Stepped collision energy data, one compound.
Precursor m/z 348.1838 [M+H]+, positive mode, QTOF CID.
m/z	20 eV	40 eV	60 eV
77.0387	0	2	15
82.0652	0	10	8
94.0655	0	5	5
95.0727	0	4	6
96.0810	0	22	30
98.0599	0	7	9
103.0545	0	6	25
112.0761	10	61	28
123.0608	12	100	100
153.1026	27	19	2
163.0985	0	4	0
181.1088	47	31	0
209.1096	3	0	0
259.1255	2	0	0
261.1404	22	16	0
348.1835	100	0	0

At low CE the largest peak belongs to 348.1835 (C17H23FN5O2+); by high CE, 123.0608 (C8H8F+) is largest.
State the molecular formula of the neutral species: C17H22FN5O2
Structure, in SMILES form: Cc1ccc(CNC(=O)CN2CCC(O)(Cn3ccnn3)C2)cc1F
Compound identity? N-[(3-fluoro-4-methylphenyl)methyl]-2-{3-hydroxy-3-[(1H-1,2,3-triazol-1-yl)methyl]pyrrolidin-1-yl}acetamide
